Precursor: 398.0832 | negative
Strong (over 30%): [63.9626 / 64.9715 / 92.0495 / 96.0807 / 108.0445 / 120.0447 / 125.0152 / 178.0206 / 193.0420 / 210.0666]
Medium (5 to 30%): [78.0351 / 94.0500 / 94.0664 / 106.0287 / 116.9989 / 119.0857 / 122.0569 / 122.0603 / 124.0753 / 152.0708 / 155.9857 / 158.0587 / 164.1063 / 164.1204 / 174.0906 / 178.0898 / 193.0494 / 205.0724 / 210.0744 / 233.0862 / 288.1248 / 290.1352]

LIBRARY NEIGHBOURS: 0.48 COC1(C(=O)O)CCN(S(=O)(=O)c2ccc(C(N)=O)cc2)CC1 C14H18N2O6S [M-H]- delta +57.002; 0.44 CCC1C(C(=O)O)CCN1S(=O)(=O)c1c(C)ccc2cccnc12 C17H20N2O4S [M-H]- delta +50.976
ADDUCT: [M-H]-
NEUTRAL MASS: 399.0907
FORMULA: C18H22ClNO5S
FRAGMENTS: 178.0206 C5H8NO4S-, 125.0152 C7H6Cl-, 63.9626 O2S-
SMILES: CC(C)(Cc1cccc(Cl)c1)C(=O)N1CC2(C1)C(C(=O)O)CCS2(=O)=O
INSTRUMENT: Bruker timsTOF Pro 2
COLLISION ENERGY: 60 eV
CCS: 189.3
